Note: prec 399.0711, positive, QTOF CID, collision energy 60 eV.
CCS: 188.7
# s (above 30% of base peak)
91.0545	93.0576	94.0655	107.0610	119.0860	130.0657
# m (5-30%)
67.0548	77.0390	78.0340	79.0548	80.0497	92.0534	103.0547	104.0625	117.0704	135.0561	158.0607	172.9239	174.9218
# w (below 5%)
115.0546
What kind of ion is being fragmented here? [M+H]+. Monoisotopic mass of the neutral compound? 398.0630. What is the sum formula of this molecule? C20H19BrN2O2. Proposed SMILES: CCc1ccc(CN(Cc2cccnc2)C(=O)c2ccc(Br)o2)cc1.
